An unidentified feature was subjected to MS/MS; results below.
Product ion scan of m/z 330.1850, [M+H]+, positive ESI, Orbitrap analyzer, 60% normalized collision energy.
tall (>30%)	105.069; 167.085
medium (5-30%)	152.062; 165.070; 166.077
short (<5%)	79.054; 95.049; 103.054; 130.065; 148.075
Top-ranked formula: C23H23NO
Compound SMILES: c1(C(CC(=O)NCCc2ccccc2)c2ccccc2)ccccc1
